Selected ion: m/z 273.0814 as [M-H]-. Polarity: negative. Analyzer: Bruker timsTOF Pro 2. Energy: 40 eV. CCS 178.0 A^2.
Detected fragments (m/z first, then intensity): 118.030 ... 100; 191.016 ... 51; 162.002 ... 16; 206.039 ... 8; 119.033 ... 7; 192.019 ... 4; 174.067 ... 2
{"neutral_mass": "274.0888", "fragments": "206.039 C9H8N3OS-, 191.016 C8H5N3OS-", "formula": "C13H14N4OS", "smiles": "c1cc(OC)ccc1-c1nnc(SCCCC#N)[nH]1", "name": "4-{[5-(4-methoxyphenyl)-4H-1,2,4-triazol-3-yl]sulfanyl}butanenitrile"}
